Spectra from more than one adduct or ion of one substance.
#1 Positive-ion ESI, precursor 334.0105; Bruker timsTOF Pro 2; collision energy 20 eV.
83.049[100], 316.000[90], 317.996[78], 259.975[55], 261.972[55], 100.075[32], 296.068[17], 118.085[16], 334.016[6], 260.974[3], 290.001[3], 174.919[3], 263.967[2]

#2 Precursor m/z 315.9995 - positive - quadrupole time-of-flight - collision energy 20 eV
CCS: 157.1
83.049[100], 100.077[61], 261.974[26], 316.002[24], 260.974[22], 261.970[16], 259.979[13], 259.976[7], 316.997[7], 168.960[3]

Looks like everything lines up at 333.0032 from 334.0105 as [M+H]+, 333.0028 from 315.9995 as [M+H-H2O]+ neutral.
Suggest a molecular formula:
C12H16BrNO3S
What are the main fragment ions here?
from the [M+H]+ precursor, 316.000 C12H15BrNO2S+, 118.085 C5H12NO2+, 100.075 C5H10NO+, 83.049 C5H7O+
Proper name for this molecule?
3-[3-(4-bromothiophen-2-yl)propanamido]-2-methylbutanoic acid
Molecular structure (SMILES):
N(C(=O)CCc1cc(Br)cs1)C(C)C(C)C(=O)O
